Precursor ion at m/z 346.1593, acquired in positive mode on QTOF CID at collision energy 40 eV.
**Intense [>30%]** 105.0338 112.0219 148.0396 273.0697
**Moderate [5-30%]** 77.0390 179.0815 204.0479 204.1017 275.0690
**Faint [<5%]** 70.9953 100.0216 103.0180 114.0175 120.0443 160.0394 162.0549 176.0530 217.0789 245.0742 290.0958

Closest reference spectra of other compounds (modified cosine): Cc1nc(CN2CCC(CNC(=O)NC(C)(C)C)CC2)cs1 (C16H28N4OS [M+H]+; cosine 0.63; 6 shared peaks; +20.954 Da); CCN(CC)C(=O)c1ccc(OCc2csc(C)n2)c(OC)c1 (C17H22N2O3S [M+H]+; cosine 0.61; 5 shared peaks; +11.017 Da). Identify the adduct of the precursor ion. [M+H]+. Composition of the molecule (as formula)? C18H23N3O2S. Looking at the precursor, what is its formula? C18H24N3O2S+. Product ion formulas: 273.0697 C14H13N2O2S+, 112.0219 C5H6NS+, 105.0338 C7H5O+. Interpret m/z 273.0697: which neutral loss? C4H11N. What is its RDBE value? 9. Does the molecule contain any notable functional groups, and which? amide, benzene ring, thiazole. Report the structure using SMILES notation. Cc1ncc(CN(C)C(=O)c2ccc(C(=O)NC(C)(C)C)cc2)s1. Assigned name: N4-tert-butyl-N1-methyl-N1-[(2-methyl-1,3-thiazol-5-yl)methyl]benzene-1,4-dicarboxamide.
